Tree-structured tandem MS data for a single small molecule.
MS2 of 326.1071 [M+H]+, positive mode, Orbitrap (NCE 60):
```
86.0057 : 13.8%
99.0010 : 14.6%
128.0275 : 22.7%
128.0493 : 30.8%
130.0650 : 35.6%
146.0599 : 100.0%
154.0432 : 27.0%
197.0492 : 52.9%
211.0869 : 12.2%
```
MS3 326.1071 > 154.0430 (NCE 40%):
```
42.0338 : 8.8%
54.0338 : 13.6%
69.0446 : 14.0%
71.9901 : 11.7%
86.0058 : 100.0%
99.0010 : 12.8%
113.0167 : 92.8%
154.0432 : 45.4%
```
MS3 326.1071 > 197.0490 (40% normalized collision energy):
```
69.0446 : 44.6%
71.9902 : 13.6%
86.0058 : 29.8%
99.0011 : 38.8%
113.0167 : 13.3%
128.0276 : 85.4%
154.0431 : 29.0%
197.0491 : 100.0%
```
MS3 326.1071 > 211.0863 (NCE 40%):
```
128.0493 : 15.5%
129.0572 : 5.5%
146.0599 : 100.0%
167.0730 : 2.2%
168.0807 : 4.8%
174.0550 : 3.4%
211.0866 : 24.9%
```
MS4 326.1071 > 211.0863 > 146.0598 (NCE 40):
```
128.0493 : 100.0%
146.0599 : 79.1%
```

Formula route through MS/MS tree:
C16H16N5OS+ -(C10H8N2O)-> C6H8N3S+
C16H16N5OS+ -(C9H7N)-> C7H9N4OS+
C16H16N5OS+ -(C3H5N3S)-> C13H11N2O+
- Which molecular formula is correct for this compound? C16H15N5OS
- Structure, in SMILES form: c1(N2CC(NC(=O)c3ccc4ccccc4n3)C2)nnc(C)s1
- What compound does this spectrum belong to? N-[1-(5-Methyl-1,3,4-thiadiazol-2-yl)azetidin-3-yl]quinoline-2-carboxamide
